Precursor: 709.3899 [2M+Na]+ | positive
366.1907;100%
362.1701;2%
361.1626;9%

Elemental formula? C18H25N5O2
Ion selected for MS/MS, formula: C36H50N10NaO4+
Instrument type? Bruker timsTOF Pro 2
CE: 20 eV
CCS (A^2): 265.4
